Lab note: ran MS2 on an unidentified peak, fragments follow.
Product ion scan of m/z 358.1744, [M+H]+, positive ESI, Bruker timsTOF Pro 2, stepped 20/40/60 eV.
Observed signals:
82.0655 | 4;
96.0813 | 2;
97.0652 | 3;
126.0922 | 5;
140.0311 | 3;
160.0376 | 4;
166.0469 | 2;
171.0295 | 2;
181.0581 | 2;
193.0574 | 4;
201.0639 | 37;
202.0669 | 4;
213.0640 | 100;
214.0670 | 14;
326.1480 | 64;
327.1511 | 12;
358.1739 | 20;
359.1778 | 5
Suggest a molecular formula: C17H22F3N3O2
Structural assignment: N(Cc1nc2cc(C(F)(F)F)ccc2n1C)CC1(OC)CCOCC1
